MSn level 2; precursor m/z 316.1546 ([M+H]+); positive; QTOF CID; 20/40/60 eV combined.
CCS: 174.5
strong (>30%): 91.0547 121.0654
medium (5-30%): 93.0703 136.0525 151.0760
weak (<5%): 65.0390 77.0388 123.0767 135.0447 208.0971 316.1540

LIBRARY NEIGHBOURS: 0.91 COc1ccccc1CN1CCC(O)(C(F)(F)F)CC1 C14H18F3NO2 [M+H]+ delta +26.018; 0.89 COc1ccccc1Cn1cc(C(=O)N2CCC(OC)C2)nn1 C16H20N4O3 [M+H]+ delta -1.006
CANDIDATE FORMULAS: C18H21NO4 (+0.8 ppm), C8H22FN7O3S (-5.0 ppm), C13H27F2NOS2 (-9.2 ppm); 36 CHNOPSFCl formulas within 10 ppm
FORMULA: C18H21NO4
FRAGMENTS: 151.0760 C9H11O2+, 136.0525 C8H8O2+, 121.0654 C8H9O+, 93.0703 C7H9+, 91.0547 C7H7+
DIAGNOSTIC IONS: 91.0547 = benzyl/tropylium, 77.0388 = phenyl
SMILES: COc1ccccc1CNC(=O)COc1ccc(C)cc1OC
NAME: 2-(2-methoxy-4-methylphenoxy)-N-[(2-methoxyphenyl)methyl]acetamide
